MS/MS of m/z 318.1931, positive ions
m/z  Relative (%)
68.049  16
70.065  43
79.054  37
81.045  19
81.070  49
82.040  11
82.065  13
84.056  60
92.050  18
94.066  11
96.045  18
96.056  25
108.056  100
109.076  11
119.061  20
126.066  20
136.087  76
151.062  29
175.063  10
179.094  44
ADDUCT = [M+H]+
FORMULA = C16H23N5O2
PRECURSOR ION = C16H24N5O2+
SMILES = CC(=O)Nc1ccn(C2CCN(C(=O)NC3C=CCCC3)C2)n1
INSTRUMENT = Bruker timsTOF Pro 2
COLLISION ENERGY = 60 eV
CCS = 172.3
